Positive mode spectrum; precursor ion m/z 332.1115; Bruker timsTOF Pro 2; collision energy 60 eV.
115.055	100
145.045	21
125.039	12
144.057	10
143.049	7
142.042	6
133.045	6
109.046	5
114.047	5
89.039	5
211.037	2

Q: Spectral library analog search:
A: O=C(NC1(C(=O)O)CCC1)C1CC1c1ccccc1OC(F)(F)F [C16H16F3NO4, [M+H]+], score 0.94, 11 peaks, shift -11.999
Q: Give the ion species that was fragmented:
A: [M+H]+
Q: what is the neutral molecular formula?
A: C15H16F3NO4
Q: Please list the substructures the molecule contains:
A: carboxylic acid; amide; benzene ring; trifluoromethyl
Q: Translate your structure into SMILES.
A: O=C(O)CCCNC(=O)C1CC1c1ccccc1OC(F)(F)F
